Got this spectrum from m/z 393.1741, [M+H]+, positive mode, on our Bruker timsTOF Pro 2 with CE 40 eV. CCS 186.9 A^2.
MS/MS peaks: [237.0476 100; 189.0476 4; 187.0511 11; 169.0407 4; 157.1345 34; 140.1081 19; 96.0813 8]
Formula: C19H22F2N4O3
Name: 3-(1-{3-[3-(difluoromethoxy)phenyl]-1H-pyrazole-4-carbonyl}piperidin-3-yl)propanamide
Smiles: NC(=O)CCC1CCCN(C(=O)c2c[nH]nc2-c2cccc(OC(F)F)c2)C1
